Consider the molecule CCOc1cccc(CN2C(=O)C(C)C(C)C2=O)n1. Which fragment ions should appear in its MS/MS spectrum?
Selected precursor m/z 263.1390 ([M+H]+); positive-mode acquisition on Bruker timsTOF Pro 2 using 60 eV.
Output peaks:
s over 30% | 80.050 [C5H6N+]
m 5 to 30% | 81.034 [C5H5O+], 108.045 [C6H6NO+]
